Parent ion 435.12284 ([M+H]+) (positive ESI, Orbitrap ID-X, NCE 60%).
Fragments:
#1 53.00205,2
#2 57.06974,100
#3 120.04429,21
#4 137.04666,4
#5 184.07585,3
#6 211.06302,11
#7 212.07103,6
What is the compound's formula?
C20H22N2O7S
Putative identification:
Sivelestat
Enter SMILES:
CC(C)(C)C(=O)Oc1ccc(S(=O)(=O)Nc2ccccc2C(=O)NCC(=O)O)cc1
